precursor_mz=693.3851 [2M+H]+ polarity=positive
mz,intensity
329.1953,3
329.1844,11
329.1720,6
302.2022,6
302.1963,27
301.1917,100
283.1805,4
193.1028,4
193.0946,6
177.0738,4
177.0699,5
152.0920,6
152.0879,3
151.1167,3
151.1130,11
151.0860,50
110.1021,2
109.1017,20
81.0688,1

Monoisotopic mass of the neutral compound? 346.1893. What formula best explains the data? C19H26N2O4. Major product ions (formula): 301.1917 C18H25N2O2+; 151.0860 C8H11N2O+; 109.1017 C8H13+. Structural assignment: CC(=O)Nc1ccc(NC(=O)C(C)(CC(=O)O)C2CCCCC2)cc1. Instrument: Bruker timsTOF Pro 2. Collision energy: 60 eV. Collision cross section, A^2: 267.9.
